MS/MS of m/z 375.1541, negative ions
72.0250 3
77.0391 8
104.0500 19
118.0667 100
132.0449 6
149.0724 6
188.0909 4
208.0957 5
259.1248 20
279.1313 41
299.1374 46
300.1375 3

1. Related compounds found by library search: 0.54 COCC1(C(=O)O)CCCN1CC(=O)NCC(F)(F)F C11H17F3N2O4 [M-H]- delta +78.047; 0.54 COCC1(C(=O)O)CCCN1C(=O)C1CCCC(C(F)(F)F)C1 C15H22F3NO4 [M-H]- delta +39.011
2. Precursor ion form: [M+HCOO]-
3. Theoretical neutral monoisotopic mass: 330.1555
4. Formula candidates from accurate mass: C16H21F3N2O2 (+1.2 ppm), C14H18N8O2 (+1.9 ppm), C13H22F4N2O3 (-2.3 ppm); 46 CHNOPSFCl formulas within 10 ppm
5. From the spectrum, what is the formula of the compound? C16H21F3N2O2
6. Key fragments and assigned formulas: 299.1374 C15H18F3N2O-; 279.1313 C15H17F2N2O-; 259.1248 C15H16FN2O-; 118.0667 C8H8N-; 104.0500 C7H6N-
7. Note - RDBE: 6
8. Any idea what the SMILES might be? O=C(NC1CCC(C(F)(F)F)CC1)NC(CO)c1ccccc1
9. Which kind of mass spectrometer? Bruker timsTOF Pro 2
10. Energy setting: 40 eV
11. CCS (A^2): 186.6
